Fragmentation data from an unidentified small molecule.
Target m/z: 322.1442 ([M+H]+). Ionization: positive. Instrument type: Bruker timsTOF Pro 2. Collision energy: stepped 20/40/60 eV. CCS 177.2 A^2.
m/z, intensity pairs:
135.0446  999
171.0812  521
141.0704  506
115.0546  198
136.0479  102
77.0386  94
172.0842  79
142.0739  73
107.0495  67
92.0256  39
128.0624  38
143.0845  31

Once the [M+H]+ adduct is accounted for, M = 322.1442 - 1.0073 = 321.1369 Da.
Searched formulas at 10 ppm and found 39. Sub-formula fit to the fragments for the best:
C20H19NO3 +1.3 ppm, 90%
C14H20N5O2P +4.6 ppm, 92%
C13H16FN7O2 +6.1 ppm, 92%
Equal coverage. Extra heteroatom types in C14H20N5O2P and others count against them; C20H19NO3 stands (+1.3 ppm, RDBE 12).
MS2 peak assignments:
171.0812 C12H11O+, loss of C8H9NO2
141.0704 C11H9+, loss of C9H11NO3
135.0446 C8H7O2+, loss of C12H13NO; methylenedioxybenzyl or methoxybenzoyl
115.0546 C9H7+, loss of C11H13NO3
107.0495 C7H7O+, loss of C13H13NO2
92.0256 C6H4O+, loss of C14H16NO2
77.0386 C6H5+, loss of C14H15NO3; phenyl
Best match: COc1ccc(C(=O)NCc2c(OC)ccc3ccccc23)cc1 [C20H19NO3]
